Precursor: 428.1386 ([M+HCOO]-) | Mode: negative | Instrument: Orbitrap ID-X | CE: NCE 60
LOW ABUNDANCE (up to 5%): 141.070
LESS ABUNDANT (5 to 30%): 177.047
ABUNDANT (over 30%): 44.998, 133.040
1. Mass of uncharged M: 383.1401
2. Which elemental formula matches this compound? C21H22ClN3O2
3. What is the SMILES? O=C(NCCn1cc(-c2ccco2)cn1)C1(c2ccc(Cl)cc2)CCCC1
